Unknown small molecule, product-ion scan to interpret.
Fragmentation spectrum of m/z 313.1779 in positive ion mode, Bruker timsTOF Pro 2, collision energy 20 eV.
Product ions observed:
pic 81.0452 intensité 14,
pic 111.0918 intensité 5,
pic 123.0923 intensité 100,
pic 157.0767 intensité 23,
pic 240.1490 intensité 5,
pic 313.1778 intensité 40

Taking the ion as [M+H]+, the neutral mass is 313.1779 - 1.0073 = 312.1706 Da.
Got 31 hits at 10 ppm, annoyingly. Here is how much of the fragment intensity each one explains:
C13H21FN6O2 -1.2 ppm, 84%
C16H20N6O +2.4 ppm, 100%
C15H24N2O5 +6.7 ppm, 84%
Best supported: C16H20N6O, mass error +2.4 ppm, RDBE 10.
Here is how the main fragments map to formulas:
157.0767 C10H9N2+, loss of C6H12N4O
123.0923 C7H11N2+, loss of C9H10N4O
111.0918 C6H11N2+, loss of C10H10N4O
81.0452 C4H5N2+, loss of C12H16N4O
Identity: {1-[4-({[1-(propan-2-yl)-1H-pyrazol-4-yl]methyl}amino)phenyl]-1H-1,2,3-triazol-4-yl}methanol, C16H20N6O, structure CC(C)n1cc(CNc2ccc(-n3cc(CO)nn3)cc2)cn1.
